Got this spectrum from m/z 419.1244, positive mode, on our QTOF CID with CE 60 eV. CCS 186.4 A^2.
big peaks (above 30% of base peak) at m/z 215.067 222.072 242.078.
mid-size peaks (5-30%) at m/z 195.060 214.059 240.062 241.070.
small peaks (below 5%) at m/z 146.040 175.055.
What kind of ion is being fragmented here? [M+H]+. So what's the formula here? C21H20F2N2O3S. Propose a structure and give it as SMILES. O=C(CCc1c(-c2ccc(F)cc2)[nH]c2ccc(F)cc12)NC1CCS(=O)(=O)C1.
